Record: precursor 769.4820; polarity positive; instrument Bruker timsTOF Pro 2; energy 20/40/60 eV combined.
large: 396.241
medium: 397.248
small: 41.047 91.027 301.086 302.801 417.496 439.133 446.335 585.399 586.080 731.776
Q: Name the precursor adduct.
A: [2M+Na]+
Q: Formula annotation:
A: C20H31N5O2
Q: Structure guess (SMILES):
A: O=C(NC1CCCCC1)NC1CCN(C(=O)C2CCc3[nH]ncc3C2)CC1
